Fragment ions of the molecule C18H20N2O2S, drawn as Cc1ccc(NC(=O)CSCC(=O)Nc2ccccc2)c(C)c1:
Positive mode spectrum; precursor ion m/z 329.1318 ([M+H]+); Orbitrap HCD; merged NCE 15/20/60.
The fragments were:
high (above 30% of base peak) at m/z 236.074 [C12H14NO2S+]; 208.079 [C11H14NOS+]; 208.043 [C10H10NO2S+]; 180.048 [C9H10NOS+]; 134.096 [C9H12N+]; 106.065 [C7H8N+].
mid (5-30%) at m/z 329.132 [C18H21N2O2S+]; 166.069 [C9H12NS+]; 160.076 [C10H10NO+]; 132.081 [C9H10N+]; 122.096 [C8H12N+]; 120.081 [C8H10N+]; 58.995 [C2H3S+].
low (below 5%) at m/z 311.122 [C18H19N2OS+]; 220.145; 138.037 [C7H8NS+]; 136.087; 86.990 [C3H3OS+]; 61.010 [C2H5S+].
